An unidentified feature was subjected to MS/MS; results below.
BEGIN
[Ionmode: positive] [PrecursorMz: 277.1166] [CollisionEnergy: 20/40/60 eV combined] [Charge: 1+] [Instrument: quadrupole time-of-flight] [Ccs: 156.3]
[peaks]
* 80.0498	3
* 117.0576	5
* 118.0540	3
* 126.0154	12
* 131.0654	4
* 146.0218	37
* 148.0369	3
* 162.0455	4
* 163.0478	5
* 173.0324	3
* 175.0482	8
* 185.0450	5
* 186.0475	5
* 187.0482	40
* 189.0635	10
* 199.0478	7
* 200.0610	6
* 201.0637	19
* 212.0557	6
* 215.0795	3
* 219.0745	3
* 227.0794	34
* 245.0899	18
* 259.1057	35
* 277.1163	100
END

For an [M+H]+ ion, the uncharged species has mass 277.1166 - 1.0073 = 276.1093 Da.
At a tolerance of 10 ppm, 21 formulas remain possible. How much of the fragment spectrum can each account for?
C13H19F2O2P +0.9 ppm, 52%
C12H15F3N2O2 +2.8 ppm, 76%
C10H12N8O2 +3.6 ppm, 55%
The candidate C12H15F3N2O2 wins on explained fragment intensity; error +2.8 ppm, RDBE 5.
Fragment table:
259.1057 C12H14F3N2O+, loss of water (H2O)
245.0899 C11H12F3N2O+, loss of methanol (CH4O)
227.0794 C11H10F3N2+, loss of CH6O2
201.0637 C9H8F3N2+, loss of C3H8O2
187.0482 C8H6F3N2+, loss of C4H10O2
146.0218 C6H3F3N+, loss of C6H13NO2
126.0154 C6H2F2N+, loss of C6H14FNO2
Pieces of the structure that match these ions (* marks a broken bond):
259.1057 *CC1CC(OC)CN1c1cc(C(F)(F)F)ccn1
227.0794 *CC1CC(*)CN1c1cc(C(F)(F)F)ccn1
146.0218 *c1cc(C(F)(F)F)ccn1
The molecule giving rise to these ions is COC1CC(CO)N(c2cc(C(F)(F)F)ccn2)C1 (C12H15F3N2O2).
